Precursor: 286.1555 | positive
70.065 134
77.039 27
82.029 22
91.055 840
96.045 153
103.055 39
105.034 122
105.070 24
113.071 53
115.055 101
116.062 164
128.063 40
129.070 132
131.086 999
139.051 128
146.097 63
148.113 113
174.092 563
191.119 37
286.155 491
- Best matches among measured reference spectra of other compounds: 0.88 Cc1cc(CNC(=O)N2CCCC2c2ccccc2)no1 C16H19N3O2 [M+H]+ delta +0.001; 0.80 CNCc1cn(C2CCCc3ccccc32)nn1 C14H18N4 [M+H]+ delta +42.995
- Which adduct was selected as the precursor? [M+H]+
- Top-ranked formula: C16H19N3O2
- What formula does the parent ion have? C16H20N3O2+
- Determine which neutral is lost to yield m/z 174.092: C5H8N2O
- Best-matching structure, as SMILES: Cc1cc(CNC(=O)N2CCCC2c2ccccc2)on1
- Which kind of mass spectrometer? Bruker timsTOF Pro 2
- CE: stepped 20/40/60 eV
- CCS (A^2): 165.7
